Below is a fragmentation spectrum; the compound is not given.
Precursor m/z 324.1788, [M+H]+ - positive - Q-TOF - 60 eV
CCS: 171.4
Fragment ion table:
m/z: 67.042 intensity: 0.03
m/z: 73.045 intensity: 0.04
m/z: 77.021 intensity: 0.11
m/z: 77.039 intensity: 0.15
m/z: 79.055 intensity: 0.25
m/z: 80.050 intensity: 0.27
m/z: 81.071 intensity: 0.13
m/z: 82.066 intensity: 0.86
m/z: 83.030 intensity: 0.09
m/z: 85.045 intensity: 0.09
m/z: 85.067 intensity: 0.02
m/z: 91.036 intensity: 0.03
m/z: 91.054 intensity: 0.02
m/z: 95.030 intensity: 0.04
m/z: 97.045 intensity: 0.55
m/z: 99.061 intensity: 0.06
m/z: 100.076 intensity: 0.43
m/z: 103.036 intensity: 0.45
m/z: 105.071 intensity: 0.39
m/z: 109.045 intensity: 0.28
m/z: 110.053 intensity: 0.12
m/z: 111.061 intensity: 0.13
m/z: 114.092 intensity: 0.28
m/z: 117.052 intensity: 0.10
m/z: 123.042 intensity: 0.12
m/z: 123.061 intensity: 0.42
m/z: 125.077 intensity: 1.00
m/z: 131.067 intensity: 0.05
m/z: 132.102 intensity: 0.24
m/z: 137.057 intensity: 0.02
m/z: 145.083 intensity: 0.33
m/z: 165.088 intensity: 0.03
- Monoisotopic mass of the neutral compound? 323.1708
- PRECURSOR_FORMULA: C15H25F3NO3+
- What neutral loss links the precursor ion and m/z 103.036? C10H20FNO3
- Determine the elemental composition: C15H24F3NO3
- Ring/double-bond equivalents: 3
- Structure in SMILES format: N1(C(=O)CC2CCC(C(F)(F)F)CC2)CC(OC)CC1CO
